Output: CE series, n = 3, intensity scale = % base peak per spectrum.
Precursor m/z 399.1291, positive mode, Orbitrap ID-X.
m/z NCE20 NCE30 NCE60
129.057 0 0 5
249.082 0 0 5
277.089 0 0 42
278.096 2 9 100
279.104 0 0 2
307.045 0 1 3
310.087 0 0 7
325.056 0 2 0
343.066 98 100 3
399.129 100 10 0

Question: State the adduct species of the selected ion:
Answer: [M+H]+
Question: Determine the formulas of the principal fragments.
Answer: 343.066 C16H12FN4O2S+, 277.089 C16H10FN4+
Question: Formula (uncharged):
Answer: C20H19FN4O2S
Question: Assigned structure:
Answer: CC(C)(C)S(=O)(=O)c1ccc2nccc(Nc3n[nH]c4ccc(F)cc34)c2c1
